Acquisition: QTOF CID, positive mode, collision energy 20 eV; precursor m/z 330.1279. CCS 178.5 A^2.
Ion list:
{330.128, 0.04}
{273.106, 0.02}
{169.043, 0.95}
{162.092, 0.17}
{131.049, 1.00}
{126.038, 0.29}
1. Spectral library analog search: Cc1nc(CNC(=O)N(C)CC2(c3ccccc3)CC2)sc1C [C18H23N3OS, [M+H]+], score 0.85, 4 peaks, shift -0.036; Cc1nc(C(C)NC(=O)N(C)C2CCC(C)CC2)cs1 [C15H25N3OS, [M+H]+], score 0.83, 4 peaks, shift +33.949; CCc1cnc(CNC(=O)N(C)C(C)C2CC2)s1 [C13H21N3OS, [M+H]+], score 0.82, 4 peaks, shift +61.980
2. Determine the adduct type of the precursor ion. [M+H]+
3. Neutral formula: C17H19N3O2S
4. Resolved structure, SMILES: Cc1nc(CNC(=O)N(C)Cc2cc3ccccc3o2)sc1C
